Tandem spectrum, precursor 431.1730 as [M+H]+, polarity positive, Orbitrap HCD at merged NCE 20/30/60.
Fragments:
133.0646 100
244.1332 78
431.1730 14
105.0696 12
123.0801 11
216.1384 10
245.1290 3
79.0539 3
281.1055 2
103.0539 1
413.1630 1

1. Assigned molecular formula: C23H27ClN2O4
2. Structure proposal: COc1cc(OC)c(NC(=O)C2CCCN(C(=O)c3cc(C)cc(C)c3)C2)cc1Cl
